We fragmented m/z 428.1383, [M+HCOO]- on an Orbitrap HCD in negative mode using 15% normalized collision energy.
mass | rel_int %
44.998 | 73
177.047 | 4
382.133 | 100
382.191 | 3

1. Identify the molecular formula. C21H22ClN3O2
2. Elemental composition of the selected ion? C22H23ClN3O4-
3. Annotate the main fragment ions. 382.133 C21H21ClN3O2-
4. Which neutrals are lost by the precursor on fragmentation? CH2O2 (formic acid from the adduct) to 382.133
5. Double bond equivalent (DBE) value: 12
6. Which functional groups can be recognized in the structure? amide, benzene ring, furan, pyrazole, aryl chloride
7. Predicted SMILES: O=C(NCCn1cc(-c2ccco2)cn1)C1(c2ccc(Cl)cc2)CCCC1
